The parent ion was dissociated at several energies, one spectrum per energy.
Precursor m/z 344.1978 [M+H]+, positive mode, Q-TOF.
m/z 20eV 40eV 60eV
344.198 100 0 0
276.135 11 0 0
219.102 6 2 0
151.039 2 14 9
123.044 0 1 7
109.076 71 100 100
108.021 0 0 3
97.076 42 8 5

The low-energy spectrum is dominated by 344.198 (C19H26N3O3+), the high-energy spectrum by 109.076 (C6H9N2+).
1. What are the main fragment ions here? 276.135 C14H18N3O3+, 151.039 C8H7O3+, 109.076 C6H9N2+, 97.076 C5H9N2+
2. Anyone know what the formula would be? C19H25N3O3
3. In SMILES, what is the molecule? COc1ccc(C(=O)NCc2cnn(C)c2C)cc1OC1CCCC1
